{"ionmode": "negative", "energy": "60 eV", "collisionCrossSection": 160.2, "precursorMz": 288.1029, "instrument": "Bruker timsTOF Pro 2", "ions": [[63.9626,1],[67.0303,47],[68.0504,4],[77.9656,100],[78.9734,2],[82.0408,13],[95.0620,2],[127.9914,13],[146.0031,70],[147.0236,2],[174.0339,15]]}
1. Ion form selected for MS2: [M-H]-
2. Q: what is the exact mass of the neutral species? 289.1096
3. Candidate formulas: C11H19N3O4S (+1.9 ppm), C10H22Cl2FN3O (-7.7 ppm), C10H22F2NO2PS (+8.6 ppm), C11H16FN3O5 (+9.6 ppm); 35 CHNOPSFCl formulas within 10 ppm
4. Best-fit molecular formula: C11H19N3O4S
5. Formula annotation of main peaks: 174.0339 C5H8N3O2S-; 146.0031 C3H4N3O2S-; 127.9914 C3H2N3OS-; 77.9656 NO2S-; 67.0303 C3H3N2-
6. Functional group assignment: carboxylic acid, sulfonamide, pyrazole
7. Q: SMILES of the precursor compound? CCn1nccc1S(=O)(=O)NC(CC(C)C)C(=O)O
